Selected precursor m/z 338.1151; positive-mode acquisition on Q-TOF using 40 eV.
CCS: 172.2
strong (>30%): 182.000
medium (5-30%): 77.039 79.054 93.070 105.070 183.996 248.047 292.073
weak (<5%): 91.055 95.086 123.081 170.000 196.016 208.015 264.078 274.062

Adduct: [M+H]+
Precursor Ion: C13H19F3N3O2S+
Fragments: 292.073 C11H13F3N3OS+; 274.062 C11H11F3N3S+; 248.047 C9H9F3N3S+; 182.000 C4H3F3N3S+; 105.070 C8H9+; 93.070 C7H9+; 79.054 C6H7+; 77.039 C6H5+
Formula: C13H18F3N3O2S
Groups: alcohol, aniline nitrogen, piperidine, trifluoromethyl
Smiles: C(C)OC1CC(O)C12CCN(c1nnc(C(F)(F)F)s1)CC2
